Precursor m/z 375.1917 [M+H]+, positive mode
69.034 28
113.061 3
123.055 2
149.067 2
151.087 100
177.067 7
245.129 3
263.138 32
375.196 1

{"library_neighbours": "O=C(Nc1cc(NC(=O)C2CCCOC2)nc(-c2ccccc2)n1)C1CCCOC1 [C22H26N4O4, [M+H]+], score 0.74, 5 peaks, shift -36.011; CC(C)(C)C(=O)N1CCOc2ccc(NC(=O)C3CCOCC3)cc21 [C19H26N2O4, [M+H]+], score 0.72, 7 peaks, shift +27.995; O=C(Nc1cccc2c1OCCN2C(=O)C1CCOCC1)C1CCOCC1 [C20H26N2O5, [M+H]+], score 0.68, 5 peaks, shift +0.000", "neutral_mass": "374.1842", "candidate_formulas": "C20H26N2O5 (+0.7 ppm), C17H30ClF3O3 (+2.3 ppm), C21H22N6O (-2.9 ppm), C16H32ClFO6 (-7.3 ppm), C16H30N4O2S2 (+9.1 ppm); 74 CHNOPSFCl formulas within 10 ppm", "formula": "C20H26N2O5", "fragments": "263.138 C14H19N2O3+; 245.129 C14H17N2O2+; 177.067 C9H9N2O2+; 151.087 C8H11N2O+; 69.034 C4H5O+", "groups": "amide; benzene ring", "smiles": "O=C(CC1CCOC1)Nc1cccc2c1OCCN2C(=O)CC1CCOC1", "instrument": "Bruker timsTOF Pro 2", "collision_energy": "40 eV", "ccs": "184.1"}
